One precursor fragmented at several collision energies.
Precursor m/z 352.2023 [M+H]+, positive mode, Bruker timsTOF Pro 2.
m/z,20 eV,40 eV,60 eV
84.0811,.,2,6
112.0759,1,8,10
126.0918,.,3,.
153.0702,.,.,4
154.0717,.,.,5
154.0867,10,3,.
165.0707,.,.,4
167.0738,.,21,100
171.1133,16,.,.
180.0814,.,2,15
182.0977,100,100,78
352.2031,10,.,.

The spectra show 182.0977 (C13H12N+) as the strongest signal at low energy, with 167.0738 (C12H9N+) taking its place at high energy.
FRAGMENTS	182.0977 C13H12N+; 180.0814 C13H10N+; 171.1133 C8H15N2O2+; 167.0738 C12H9N+; 154.0867 C8H12NO2+; 112.0759 C6H10NO+
FORMULA	C21H25N3O2
SMILES	CC(=O)N1CCCC(C(=O)NC(C)c2ccc(-c3cccnc3)cc2)C1
NAME	1-acetyl-N-{1-[4-(pyridin-3-yl)phenyl]ethyl}piperidine-3-carboxamide
